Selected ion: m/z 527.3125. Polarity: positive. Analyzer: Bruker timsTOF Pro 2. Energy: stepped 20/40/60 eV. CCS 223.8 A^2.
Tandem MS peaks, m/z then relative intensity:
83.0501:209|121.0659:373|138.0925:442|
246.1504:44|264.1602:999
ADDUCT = [2M+H]+
FORMULA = C15H21NO3
PRECURSOR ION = C30H43N2O6+
FRAGMENTS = 264.1602 C15H22NO3+, 246.1504 C15H20NO2+, 138.0925 C8H12NO+, 121.0659 C8H9O+, 83.0501 C5H7O+
SMILES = O=C(CC1CCOCC1)NCCc1cccc(O)c1
